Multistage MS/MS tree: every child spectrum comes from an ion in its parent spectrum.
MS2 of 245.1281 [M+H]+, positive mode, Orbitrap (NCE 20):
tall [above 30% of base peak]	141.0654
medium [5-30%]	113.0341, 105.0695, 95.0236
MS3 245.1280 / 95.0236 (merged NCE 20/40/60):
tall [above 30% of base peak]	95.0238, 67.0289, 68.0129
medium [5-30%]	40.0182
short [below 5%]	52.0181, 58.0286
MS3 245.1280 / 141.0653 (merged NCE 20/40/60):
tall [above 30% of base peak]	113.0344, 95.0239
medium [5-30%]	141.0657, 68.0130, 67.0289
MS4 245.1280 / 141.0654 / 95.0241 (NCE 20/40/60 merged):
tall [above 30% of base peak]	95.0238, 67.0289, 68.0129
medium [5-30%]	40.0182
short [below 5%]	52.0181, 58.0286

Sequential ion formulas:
C14H17N2O2+, minus C10H14O gives C4H3N2O+
C14H17N2O2+, minus C8H8 gives C6H9N2O2+, minus C2H6O gives C4H3N2O+
1. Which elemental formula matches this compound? C14H16N2O2
2. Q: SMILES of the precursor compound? CCOC(=O)c1cncn1C(C)c1ccccc1
3. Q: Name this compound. Etomidate
